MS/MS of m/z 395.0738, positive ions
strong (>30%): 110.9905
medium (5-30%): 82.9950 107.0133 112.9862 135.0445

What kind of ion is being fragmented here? [M+H]+. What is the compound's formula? C17H18N2O5S2. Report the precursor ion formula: C17H19N2O5S2+. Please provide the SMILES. O=C(c1cccs1)N1CCN(S(=O)(=O)c2ccc3c(c2)OCCO3)CC1. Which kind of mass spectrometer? Bruker timsTOF Pro 2. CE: 60 eV. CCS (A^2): 189.0.
